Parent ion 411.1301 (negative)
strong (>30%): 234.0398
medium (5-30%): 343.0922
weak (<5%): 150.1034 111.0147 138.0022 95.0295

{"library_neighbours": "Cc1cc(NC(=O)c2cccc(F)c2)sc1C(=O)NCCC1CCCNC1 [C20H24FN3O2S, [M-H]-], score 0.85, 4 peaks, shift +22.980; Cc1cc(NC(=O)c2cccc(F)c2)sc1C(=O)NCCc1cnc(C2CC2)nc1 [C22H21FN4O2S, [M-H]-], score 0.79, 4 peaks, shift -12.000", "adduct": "[M-H]-", "neutral_mass": "412.1369", "formula": "C21H21FN4O2S", "precursor_ion": "C21H20FN4O2S-", "smiles": "Cc1cc(NC(=O)c2cccc(F)c2)sc1C(=O)N1CCCCC1c1ncc[nH]1", "instrument": "Bruker timsTOF Pro 2", "collision_energy": "40 eV", "ccs": "201.8"}
